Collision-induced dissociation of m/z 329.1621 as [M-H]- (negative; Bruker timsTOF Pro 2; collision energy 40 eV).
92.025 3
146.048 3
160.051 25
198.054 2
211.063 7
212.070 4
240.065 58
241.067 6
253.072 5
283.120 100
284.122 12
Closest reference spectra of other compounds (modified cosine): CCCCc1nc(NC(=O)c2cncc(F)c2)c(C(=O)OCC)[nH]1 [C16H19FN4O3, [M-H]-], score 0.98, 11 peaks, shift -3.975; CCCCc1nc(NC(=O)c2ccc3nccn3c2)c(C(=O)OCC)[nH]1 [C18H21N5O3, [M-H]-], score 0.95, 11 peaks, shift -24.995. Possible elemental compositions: C17H22N4O3 (+0.6 ppm), C16H26O7 (+4.6 ppm), C17H22F4N2 (-7.7 ppm); 40 CHNOPSFCl formulas within 10 ppm. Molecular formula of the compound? C17H22N4O3. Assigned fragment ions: 283.120 C15H15N4O2-; 253.072 C13H9N4O2-; 211.063 C11H7N4O-; 160.051 C8H6N3O-; 146.048 C8H6N2O-. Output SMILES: CCCCc1nc(NC(=O)c2cncc(C)c2)c(C(=O)OCC)[nH]1.
